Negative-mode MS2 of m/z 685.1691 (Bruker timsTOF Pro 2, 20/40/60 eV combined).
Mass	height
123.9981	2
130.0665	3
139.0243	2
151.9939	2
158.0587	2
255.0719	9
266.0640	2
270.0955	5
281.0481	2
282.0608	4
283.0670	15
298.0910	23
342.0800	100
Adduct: [2M-H]-
Formula: C18H17NO4S
Fragments: 342.0800 C18H16NO4S-; 298.0910 C17H16NO2S-; 270.0955 C16H16NOS-; 130.0665 C9H8N-
Smiles: CS(=O)c1ccc(C(=O)N2Cc3ccccc3CC2C(=O)O)cc1
